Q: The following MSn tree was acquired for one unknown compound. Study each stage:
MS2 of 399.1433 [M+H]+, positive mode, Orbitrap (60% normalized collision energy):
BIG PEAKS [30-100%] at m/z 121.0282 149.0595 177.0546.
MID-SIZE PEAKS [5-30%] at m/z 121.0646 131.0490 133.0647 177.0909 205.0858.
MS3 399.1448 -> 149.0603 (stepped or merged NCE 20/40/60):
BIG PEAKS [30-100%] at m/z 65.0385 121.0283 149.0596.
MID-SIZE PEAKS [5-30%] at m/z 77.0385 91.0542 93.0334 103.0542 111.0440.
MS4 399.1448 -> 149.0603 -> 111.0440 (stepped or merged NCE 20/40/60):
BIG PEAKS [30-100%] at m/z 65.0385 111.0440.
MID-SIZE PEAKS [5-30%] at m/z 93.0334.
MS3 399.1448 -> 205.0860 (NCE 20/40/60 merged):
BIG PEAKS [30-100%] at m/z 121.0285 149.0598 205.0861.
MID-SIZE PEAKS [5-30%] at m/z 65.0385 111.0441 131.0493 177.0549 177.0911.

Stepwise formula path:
C22H23O7+ -(C13H14O5)-> C9H9O2+ -(C3H2)-> C6H7O2+
C22H23O7+ -(C10H10O4)-> C12H13O3+
What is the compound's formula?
C22H22O7
Enter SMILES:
CCOc1ccc(C(=O)CCC(=O)OCC(=O)c2ccc3c(c2)OCCO3)cc1
